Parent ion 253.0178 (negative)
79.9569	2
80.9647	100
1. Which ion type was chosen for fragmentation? [M-H]-
2. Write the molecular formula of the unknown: C11H10O5S
3. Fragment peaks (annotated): 80.9647 HO3S-
4. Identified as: Menadione bisulfite
5. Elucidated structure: CC1(S(=O)(=O)O)CC(=O)c2ccccc2C1=O
6. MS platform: Orbitrap ID-X
7. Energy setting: NCE 60
